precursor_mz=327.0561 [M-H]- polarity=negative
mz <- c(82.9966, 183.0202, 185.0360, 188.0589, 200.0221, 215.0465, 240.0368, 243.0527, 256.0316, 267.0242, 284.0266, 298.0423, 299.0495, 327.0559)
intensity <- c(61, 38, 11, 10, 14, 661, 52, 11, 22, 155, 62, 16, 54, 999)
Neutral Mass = 328.0630
Formula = C15H12N4O3S
Precursor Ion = C15H11N4O3S-
Smiles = COC(=O)c1cn(-c2cccc(NC(=O)c3cccs3)c2)nn1
Instrument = Bruker timsTOF Pro 2
Collision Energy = 20 eV
Ccs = 179.5
